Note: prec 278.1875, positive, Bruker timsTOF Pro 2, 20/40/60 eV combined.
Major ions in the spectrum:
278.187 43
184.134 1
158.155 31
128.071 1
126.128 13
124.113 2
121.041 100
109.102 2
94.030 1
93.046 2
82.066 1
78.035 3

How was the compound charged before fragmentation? [M+H]+. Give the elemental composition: C15H23N3O2. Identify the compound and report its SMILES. CCCC1(COC)CCCN1C(=O)Nc1cccnc1.
